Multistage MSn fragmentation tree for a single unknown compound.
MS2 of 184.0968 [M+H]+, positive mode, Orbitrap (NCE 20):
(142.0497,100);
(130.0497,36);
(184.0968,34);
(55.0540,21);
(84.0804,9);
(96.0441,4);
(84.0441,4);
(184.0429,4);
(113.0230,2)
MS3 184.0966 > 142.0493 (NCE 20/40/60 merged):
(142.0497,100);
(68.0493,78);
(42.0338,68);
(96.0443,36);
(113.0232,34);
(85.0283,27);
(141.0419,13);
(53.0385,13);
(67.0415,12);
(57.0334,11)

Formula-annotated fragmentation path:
C9H14NO3+ -(C3H6)-> C6H8NO3+
- Molecular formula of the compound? C9H13NO3
- SMILES: O=C(O)C1CC(=O)N(CC2CC2)C1
